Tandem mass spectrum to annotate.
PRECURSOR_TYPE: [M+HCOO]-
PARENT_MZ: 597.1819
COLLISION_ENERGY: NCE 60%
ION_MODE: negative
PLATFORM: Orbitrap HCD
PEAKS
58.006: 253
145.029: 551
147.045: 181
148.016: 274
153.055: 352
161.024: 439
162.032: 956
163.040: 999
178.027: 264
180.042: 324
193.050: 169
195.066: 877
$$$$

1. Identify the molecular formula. C26H32O13
2. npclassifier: Shikimates and Phenylpropanoids; Lignans; Furofuranoid lignans
3. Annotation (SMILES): COc1cc(C2OCC3(O)C(c4ccc(OC5OC(CO)C(O)C(O)C5O)c(OC)c4)OCC23O)ccc1O
4. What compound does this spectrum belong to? Prinsepiol-4-O-Beta-D-Glucopyranoside
